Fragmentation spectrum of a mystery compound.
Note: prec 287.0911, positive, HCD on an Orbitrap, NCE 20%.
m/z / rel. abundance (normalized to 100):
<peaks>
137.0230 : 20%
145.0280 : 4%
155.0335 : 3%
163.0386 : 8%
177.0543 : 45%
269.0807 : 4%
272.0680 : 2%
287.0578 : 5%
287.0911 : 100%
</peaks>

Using [M+H]+, the arithmetic 287.0911 - 1.0073 gives 286.0838 Da for M.
Within 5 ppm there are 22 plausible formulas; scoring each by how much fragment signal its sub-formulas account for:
C14H16F2O2S -0.3 ppm, 94%
C16H14O5 -1.0 ppm, 98%
C10H15N4O4P +2.6 ppm, 94%
C9H11FN6O4 +4.3 ppm, 94%
Final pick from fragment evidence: C16H14O5, at -1.0 ppm, RDBE 10.
Going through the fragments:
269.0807 C16H13O4+, loss of water (H2O)
177.0543 C10H9O3+, loss of C6H6O2; feruloyl acylium
163.0386 C9H7O3+, loss of C7H8O2; caffeoyl acylium
145.0280 C9H5O2+, loss of C7H10O3
137.0230 C7H5O3+, loss of C9H10O2
For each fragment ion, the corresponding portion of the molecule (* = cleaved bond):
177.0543 *C(=O)C=Cc1ccc(O)c(OC)c1
163.0386 *C=CC(=O)c1ccc(O)cc1O
137.0230 *C(=O)c1ccc(O)cc1O
Compound: Homobutein. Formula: C16H14O5. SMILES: COc1cc(C=CC(=O)c2ccc(O)cc2O)ccc1O.
